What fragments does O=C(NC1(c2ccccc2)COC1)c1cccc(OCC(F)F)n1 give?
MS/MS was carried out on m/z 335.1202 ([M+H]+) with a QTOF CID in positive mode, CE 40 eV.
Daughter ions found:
79.055 (11), 91.055 (13, C7H7+), 94.029 (17, C5H4NO+), 103.055 (14), 105.070 (42, C8H9+), 115.055 (16, C9H7+), 133.066 (13), 158.042 (100, C7H6F2NO+)
